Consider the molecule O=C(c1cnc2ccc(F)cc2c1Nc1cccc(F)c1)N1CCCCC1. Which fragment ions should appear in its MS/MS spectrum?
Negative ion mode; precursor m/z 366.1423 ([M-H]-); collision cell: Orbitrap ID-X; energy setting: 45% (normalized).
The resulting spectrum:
mz	INTENSITY	Annotation
110.0403	1.000	C6H5FN-
255.0723	0.452	C15H9F2N2-
281.0509	0.426
366.1403	0.913	C21H18F2N3O-
